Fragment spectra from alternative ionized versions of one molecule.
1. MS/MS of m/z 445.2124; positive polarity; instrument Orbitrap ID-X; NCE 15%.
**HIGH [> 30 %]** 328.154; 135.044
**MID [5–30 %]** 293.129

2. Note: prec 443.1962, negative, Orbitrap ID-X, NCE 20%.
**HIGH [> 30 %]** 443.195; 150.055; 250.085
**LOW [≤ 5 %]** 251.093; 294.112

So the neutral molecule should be 444.2051 from 445.2124 as [M+H]+; 444.2035 from 443.1962 as [M-H]-.
Formula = C27H28N2O4
Fragments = from the [M-H]- precursor, 251.093 C16H13NO2-, 250.085 C16H12NO2-, 150.055 C8H8NO2-
Smiles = CCOc1ccc(C(CNC(=O)c2ccc(OC)cc2)c2c[nH]c3ccccc23)cc1OC
